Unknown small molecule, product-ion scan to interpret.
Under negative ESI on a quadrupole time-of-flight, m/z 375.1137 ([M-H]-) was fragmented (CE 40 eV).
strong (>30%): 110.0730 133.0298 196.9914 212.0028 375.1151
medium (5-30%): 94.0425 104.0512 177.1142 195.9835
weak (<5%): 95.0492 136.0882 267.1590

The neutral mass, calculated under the [M-H]- assumption, is 375.1137 + 1.0073 = 376.1210 Da.
Of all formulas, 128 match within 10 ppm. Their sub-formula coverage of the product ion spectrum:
C10H20N10O2S2 -0.6 ppm, 100%
C17H20N4O4S +1.2 ppm, 100%
C10H17F5N8S -1.9 ppm, 98%
No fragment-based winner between C17H20N4O4S and C10H20N10O2S2; C17H20N4O4S is assigned (+1.2 ppm, RDBE 10).
Explained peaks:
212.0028 C8H6NO4S-, loss of C9H13N3
196.9914 C8H5O4S-, loss of C9H14N4
177.1142 C9H13N4-, loss of C8H6O4S
133.0298 C8H5O2-, loss of C9H14N4O2S
110.0730 C5H8N3-, loss of C12H11NO4S
94.0425 C4H4N3-, loss of C13H15NO4S
Putative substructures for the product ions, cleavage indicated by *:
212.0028 *NS(=O)(=O)c1ccc2c(c1)C(=O)OC2
196.9914 *S(=O)(=O)c1ccc2c(c1)C(=O)OC2
177.1142 *NC1CCCn2nc(C(C)C)nc21
133.0298 *c1ccc2c(c1)C(=O)OC2
The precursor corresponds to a C17H20N4O4S species with structure CC(C)c1nc2n(n1)CCCC2NS(=O)(=O)c1ccc2c(c1)C(=O)OC2.
